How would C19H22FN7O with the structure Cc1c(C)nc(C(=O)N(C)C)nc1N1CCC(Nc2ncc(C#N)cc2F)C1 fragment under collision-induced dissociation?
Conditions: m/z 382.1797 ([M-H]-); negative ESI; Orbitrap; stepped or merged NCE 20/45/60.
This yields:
382.1798:100 156.0562:40 135.0360:28 176.0625:27 136.0312:23 193.1090:13 129.0454:7 116.0250:6 89.0140:6 165.1140:4 149.0516:4 91.0297:4 174.0468:4 155.0484:4 219.1246:3 143.0359:2
